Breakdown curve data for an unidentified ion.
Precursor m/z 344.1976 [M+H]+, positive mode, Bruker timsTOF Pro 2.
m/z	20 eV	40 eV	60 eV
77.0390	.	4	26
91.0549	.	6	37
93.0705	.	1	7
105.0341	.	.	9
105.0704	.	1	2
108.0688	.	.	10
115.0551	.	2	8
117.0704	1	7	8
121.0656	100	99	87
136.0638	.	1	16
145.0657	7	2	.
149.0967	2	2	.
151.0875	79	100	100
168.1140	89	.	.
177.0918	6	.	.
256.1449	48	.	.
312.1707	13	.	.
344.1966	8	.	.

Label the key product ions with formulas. 312.1707 C18H22N3O2+, 256.1449 C15H18N3O+, 168.1140 C8H14N3O+, 151.0875 C8H11N2O+, 136.0638 C7H8N2O+, 108.0688 C6H8N2+, 91.0549 C7H7+, 77.0390 C6H5+
What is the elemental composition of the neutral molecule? C19H25N3O3
SMILES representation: COC(=O)C(C)C(NC(=O)c1cc(C(C)C)n(C)n1)c1ccccc1
